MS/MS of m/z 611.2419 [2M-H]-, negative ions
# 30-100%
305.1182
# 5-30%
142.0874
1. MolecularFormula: C12H22N2O5S
2. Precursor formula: C24H43N4O10S2-
3. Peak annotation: 142.0874 C7H12NO2-
4. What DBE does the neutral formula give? 3
5. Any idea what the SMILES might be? CC1CN(C(=O)NCC(C)S(C)(=O)=O)CCC1C(=O)O
6. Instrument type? Bruker timsTOF Pro 2
7. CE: 20 eV
8. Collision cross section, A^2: 237.2
